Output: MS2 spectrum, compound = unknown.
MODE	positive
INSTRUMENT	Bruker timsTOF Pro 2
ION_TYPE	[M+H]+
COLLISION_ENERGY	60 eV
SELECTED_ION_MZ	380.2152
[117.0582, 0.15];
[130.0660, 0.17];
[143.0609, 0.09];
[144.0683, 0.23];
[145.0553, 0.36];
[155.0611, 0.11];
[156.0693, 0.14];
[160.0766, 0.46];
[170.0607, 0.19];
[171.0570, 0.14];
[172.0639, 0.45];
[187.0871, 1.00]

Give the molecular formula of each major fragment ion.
187.0871 C11H11N2O+, 144.0683 C9H8N2+, 143.0609 C9H7N2+, 130.0660 C6H9FNO+, 117.0582 C5H8FNO+
Loss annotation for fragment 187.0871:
C9H17F2NO
Neutral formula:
C20H27F2N3O2
Structure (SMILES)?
COc1cccc(-c2nn(C(C)(C)C)cc2CN2CCC(OC(F)F)C2)c1
